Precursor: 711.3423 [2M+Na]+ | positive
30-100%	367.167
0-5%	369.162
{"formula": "C16H28N2O4S", "precursor_ion": "C32H56N4NaO8S2+", "instrument": "Bruker timsTOF Pro 2", "collision_energy": "20/40/60 eV combined", "ccs": "261.1"}
